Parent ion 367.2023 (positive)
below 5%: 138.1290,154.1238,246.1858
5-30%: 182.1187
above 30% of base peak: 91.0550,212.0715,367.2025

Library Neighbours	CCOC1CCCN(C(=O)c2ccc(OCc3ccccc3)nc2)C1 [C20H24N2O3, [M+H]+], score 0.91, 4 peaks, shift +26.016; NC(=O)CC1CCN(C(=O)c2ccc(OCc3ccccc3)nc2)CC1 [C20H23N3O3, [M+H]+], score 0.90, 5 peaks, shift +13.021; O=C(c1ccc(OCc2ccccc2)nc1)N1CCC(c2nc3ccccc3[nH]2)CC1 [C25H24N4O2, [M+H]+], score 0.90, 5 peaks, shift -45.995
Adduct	[M+H]+
Formula	C22H26N2O3
Fragments	212.0715 C13H10NO2+; 182.1187 C10H16NO2+; 91.0550 C7H7+
Diagnostic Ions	91.0550 = benzyl/tropylium
Smiles	C1CCC(C2CCN(C(=O)c3ccc(OCc4ccccc4)nc3)CC2)O1
Instrument	Bruker timsTOF Pro 2
Collision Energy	20/40/60 eV combined
Ccs	199.9
